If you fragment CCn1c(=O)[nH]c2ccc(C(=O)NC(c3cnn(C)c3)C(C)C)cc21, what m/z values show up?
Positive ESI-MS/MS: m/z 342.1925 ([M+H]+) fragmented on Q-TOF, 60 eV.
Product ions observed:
above 30% of base peak:
95.0610 [C5H7N2+]
5-30%:
80.0507 [C5H6N+],81.0586 [C5H7N+],83.0616 [C4H7N2+],94.0650,105.0454 [C6H5N2+],107.0606 [C6H7N2+],109.0767,133.0406 [C7H5N2O+],137.1081 [C8H13N2+],146.0465,161.0725 [C9H9N2O+],189.0659 [C10H9N2O2+]
below 5%:
77.0397 [C6H5+],82.0668 [C5H8N+],91.0542,96.0815,121.0772 [C7H9N2+],135.0548 [C7H7N2O+],161.0353 [C8H5N2O2+]
CCS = 196.9
